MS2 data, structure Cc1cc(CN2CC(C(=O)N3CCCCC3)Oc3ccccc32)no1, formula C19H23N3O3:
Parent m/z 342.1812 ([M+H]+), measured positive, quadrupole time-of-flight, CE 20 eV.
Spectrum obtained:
	pico 259.145 intens. 1000
	pico 342.182 intens. 801
	pico 148.076 intens. 62
	pico 112.076 intens. 60
	pico 203.082 intens. 48
	pico 300.171 intens. 47
	pico 84.081 intens. 44
	pico 285.147 intens. 43
	pico 229.098 intens. 41
	pico 140.107 intens. 39
	pico 246.137 intens. 35
	pico 110.061 intens. 28
	pico 138.092 intens. 25
	pico 161.071 intens. 23
	pico 160.064 intens. 23
Ion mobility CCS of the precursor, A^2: 178.0
